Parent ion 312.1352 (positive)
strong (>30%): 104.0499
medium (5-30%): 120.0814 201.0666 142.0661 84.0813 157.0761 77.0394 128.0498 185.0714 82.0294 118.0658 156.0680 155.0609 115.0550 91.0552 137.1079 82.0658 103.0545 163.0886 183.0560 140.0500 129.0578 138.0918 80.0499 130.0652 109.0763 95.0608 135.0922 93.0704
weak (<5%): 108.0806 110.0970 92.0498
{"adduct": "[M+H]+", "candidate_formulas": "C17H17N3O3 (+3.0 ppm), C12H18ClN7O (+5.7 ppm), C11H18N7O2P (+6.3 ppm); 36 CHNOPSFCl formulas within 10 ppm", "formula": "C17H17N3O3", "fragments": "201.0666 C11H9N2O2+, 185.0714 C11H9N2O+, 157.0761 C10H9N2+, 156.0680 C10H8N2+, 155.0609 C10H7N2+, 84.0813 C5H10N+, 82.0294 C4H4NO+, 77.0394 C6H5+", "smiles": "O=C(O)C1CCCCN1C(=O)c1cnc(-c2ccccc2)nc1", "instrument": "Bruker timsTOF Pro 2", "collision_energy": "60 eV", "ccs": "176.1"}
